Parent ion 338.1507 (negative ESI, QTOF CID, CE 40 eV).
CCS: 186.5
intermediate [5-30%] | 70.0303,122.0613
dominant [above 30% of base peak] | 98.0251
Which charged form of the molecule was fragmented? [M-H]-. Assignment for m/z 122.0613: C7H8NO-. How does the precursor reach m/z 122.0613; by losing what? C12H12N2O2. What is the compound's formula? C19H21N3O3. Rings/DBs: 11. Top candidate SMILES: Cc1cc(C)c(CNC(=O)C2CC(=O)N(c3ccccc3)C2)c(=O)[nH]1.
